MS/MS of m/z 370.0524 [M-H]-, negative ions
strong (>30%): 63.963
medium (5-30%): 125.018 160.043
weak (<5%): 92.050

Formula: C16H18ClNO5S
Precursor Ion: C16H17ClNO5S-
Smiles: O=C(O)C1CCS(=O)(=O)C12CN(C(=O)CCc1ccccc1Cl)C2
Name: 2-[3-(2-chlorophenyl)propanoyl]-5,5-dioxo-5lambda6-thia-2-azaspiro[3.4]octane-8-carboxylic acid
Instrument: Bruker timsTOF Pro 2
Collision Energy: 60 eV
Ccs: 180.0
